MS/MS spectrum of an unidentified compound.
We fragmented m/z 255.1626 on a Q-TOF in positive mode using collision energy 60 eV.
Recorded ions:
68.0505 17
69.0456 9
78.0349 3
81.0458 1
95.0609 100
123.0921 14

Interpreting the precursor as [M+H]+ gives M = 255.1626 - 1.0073, i.e. 254.1553 Da.
Against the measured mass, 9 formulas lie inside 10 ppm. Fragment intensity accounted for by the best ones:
C14H23ClN2 +1.4 ppm, 100%
C12H19FN4O +4.1 ppm, 100%
C15H18N4 +8.6 ppm, 100%
Fragment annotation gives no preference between C12H19FN4O and C15H18N4; C12H19FN4O is the formula (+4.1 ppm, RDBE 5).
Explaining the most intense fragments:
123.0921 C7H11N2+, loss of C5H9FN2O
95.0609 C5H7N2+, loss of C7H13FN2O
69.0456 C3H5N2+, loss of C9H15FN2O
68.0505 C4H6N+, loss of C8H14FN3O
Here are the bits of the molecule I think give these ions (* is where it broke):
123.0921 *CCc1cnn(CC)c1
95.0609 *c1cnn(CC)c1
69.0456 *c1cnn(*)c1
Record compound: (2S,4R)-1-[2-(1-ethyl-1H-pyrazol-4-yl)ethyl]-4-fluoropyrrolidine-2-carboxamide [C12H19FN4O] CCn1cc(CCN2CC(F)CC2C(N)=O)cn1
